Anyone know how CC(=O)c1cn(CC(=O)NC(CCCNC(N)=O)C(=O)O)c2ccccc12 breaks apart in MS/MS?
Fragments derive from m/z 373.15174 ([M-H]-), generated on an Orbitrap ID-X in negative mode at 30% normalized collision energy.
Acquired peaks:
(131.08153, 100)  (158.05998, 18)  (170.05985, 33)  (172.07549, 69)  (174.08702, 28)
(286.15403, 18)  (305.09393, 6)  (330.14368, 77)
